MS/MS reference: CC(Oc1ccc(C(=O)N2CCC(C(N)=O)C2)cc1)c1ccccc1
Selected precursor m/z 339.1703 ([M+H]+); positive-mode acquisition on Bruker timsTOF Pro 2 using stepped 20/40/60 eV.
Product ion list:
| m/z | rel. int. | ion |
|---|---|---|
| 339.1716 | 46 | C20H23N2O3+ |
| 225.0920 | 70 | C15H13O2+ |
| 121.0291 | 999 | C7H5O2+ |
| 105.0705 | 60 | C8H9+ |
| 93.0342 | 108 | C6H5O+ |
Collision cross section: 187.9
